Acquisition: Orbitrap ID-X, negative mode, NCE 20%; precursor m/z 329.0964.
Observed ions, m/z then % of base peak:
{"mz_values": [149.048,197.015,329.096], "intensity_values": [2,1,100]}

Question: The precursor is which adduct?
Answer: [M-H]-
Question: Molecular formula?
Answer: C17H18N2O3S
Question: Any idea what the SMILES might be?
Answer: CC(=O)Nc1ccc(S(=O)(=O)N2CCc3ccccc3C2)cc1
